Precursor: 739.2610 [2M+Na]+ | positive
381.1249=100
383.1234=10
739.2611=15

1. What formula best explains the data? C19H22N2O3S
2. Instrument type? Bruker timsTOF Pro 2
3. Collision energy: 20 eV
4. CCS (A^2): 271.2
